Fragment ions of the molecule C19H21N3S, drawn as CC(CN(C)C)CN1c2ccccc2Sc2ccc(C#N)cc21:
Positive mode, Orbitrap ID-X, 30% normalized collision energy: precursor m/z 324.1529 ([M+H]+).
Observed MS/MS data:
m/z 58.0649: 97% "C3H8N+"; 100.1117: 100% "C6H14N+"; 237.0485: 16% "C14H9N2S+"; 279.0953: 4% "C17H15N2S+"; 324.1541: 8% "C19H22N3S+".
